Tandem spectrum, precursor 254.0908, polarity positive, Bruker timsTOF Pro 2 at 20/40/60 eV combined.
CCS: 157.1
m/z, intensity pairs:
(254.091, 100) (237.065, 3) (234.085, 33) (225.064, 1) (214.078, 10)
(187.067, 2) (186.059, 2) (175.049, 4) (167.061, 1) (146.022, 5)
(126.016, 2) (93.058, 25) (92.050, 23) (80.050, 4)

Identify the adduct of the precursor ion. [M+H]+. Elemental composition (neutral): C12H10F3N3. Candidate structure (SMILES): FC(F)(F)c1ccc(NCc2cccnc2)nc1.
